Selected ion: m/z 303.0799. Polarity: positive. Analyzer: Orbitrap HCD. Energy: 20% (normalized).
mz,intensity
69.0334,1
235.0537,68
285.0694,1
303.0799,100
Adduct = [M+H]+
Neutral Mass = 302.0725
Formula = C15H14N2O3S
Smiles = O=C(Nc1nc(-c2ccc3c(c2)OCCO3)cs1)C1CC1
Name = N-[4-(2,3-dihydro-1,4-benzodioxin-6-yl)-1,3-thiazol-2-yl]cyclopropanecarboxamide
